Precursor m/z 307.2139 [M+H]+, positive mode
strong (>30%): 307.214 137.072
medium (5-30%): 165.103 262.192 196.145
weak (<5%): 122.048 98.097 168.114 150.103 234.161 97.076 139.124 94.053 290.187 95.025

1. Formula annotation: C16H26N4O2
2. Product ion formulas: 262.192 C15H24N3O+, 165.103 C9H13N2O+, 137.072 C7H9N2O+
3. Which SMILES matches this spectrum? CCn1nc(C(C)C)cc1C(=O)N(C)C1(C(N)=O)CCCC1
4. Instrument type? Bruker timsTOF Pro 2
5. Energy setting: stepped 20/40/60 eV
